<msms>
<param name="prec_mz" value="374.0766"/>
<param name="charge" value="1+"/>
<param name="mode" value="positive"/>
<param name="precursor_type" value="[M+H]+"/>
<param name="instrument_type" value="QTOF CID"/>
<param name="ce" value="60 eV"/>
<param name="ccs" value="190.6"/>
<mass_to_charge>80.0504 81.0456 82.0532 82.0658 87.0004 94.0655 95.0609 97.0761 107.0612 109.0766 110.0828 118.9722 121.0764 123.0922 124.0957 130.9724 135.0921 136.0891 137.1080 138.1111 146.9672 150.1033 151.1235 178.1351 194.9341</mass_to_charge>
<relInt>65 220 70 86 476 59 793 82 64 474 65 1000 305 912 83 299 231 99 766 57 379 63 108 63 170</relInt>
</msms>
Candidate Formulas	C12H21ClFN3O3S2 (-1.0 ppm), C15H20ClN3O2S2 (+2.1 ppm), C12H18ClF6NOS (-2.3 ppm), C26H9F2N (-2.6 ppm), C16H18F2NO3PS (-5.3 ppm); 152 CHNOPSFCl formulas within 10 ppm
Formula	C15H20ClN3O2S2
Fragments	137.1080 C8H13N2+; 135.0921 C8H11N2+; 130.9724 C5H4ClS+; 123.0922 C7H11N2+; 121.0764 C7H9N2+; 118.9722 C4H4ClS+; 109.0766 C6H9N2+; 95.0609 C5H7N2+
Rdbe	7
Smiles	CCn1nccc1C1CCN(S(=O)(=O)c2cc(C)c(Cl)s2)CC1
